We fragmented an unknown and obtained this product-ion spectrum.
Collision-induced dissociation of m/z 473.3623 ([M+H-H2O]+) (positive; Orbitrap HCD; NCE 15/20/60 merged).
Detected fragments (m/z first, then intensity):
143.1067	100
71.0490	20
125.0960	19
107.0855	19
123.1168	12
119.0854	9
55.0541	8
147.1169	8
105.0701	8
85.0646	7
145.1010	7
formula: C30H50O5
smiles: C123CCC(O)C(C)(C)C1C(O)CC1C4(C)CC(O)C(C5(C)CCC(C(C)(C)O)O5)C4(C)CCC12C3
name: Cycloastragenol
